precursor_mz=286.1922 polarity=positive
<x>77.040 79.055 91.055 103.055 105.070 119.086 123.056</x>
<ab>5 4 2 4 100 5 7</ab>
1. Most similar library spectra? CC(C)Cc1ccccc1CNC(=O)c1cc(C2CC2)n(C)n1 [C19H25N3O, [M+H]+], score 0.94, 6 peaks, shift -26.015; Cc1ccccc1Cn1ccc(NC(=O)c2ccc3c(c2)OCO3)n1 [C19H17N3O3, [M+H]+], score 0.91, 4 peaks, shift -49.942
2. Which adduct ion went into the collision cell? [M+H]+
3. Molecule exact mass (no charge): 285.1841
4. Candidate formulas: C14H24FN3O2 (-1.2 ppm), C17H23N3O (+2.8 ppm), C7H24FN9S (-3.6 ppm), C7H21F2N9O (+4.2 ppm); 11 CHNOPSFCl formulas within 10 ppm
5. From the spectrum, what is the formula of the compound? C17H23N3O
6. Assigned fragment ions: 123.056 C6H7N2O+; 119.086 C9H11+; 105.070 C8H9+; 79.055 C6H7+; 77.040 C6H5+
7. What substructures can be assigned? amide, benzene ring, pyrazole
8. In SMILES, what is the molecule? Cc1cc(C(=O)NCc2ccccc2CC(C)C)nn1C
9. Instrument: Bruker timsTOF Pro 2
10. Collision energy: 40 eV
11. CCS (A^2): 173.3
